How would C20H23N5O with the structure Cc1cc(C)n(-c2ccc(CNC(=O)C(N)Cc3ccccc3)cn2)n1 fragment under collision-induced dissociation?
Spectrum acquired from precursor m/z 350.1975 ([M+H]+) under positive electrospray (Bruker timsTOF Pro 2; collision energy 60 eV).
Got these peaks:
159.0921:100; 143.0735:58; 186.1034:46; 201.1140:38; 118.0655:35; 203.1299:33; 145.0763:31; 120.0814:30; 103.0547:30; 91.0546:21; 142.0661:21; 146.0828:18; 169.0766:17; 173.0951:16; 117.0579:15; 158.0864:14
